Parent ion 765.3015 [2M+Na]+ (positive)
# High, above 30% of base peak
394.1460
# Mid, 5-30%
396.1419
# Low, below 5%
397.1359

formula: C21H25NO3S
instrument: Bruker timsTOF Pro 2
collision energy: 60 eV
ccs: 254.8
